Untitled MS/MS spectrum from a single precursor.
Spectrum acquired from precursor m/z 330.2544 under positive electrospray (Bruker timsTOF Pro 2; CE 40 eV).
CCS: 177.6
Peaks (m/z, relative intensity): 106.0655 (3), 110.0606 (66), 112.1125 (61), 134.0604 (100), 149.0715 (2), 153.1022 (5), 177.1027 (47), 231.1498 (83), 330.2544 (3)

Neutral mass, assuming [M+H]+: 330.2544 - 1.0073 = 329.2471 Da.
With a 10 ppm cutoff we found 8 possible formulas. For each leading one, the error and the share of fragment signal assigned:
C20H31N3O +1.2 ppm, 100%
C17H32FN3O2 -2.2 ppm, 36%
C18H36NO2P -3.8 ppm, 34%
C17H35N3OS -9.0 ppm, 36%
C20H31N3O was retained as the molecular formula: +1.2 ppm, RDBE 7, best fragment agreement.
How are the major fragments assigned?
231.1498 C14H19N2O+, loss of C6H13N
177.1027 C10H13N2O+, loss of C10H19N
134.0604 C8H8NO+, loss of C12H24N2
112.1125 C7H14N+, loss of C13H18N2O
106.0655 C7H8N+, loss of C13H24N2O
Result: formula C20H31N3O, SMILES NC(=O)c1cccc(CN2CCCC(CN3CCCCCC3)C2)c1
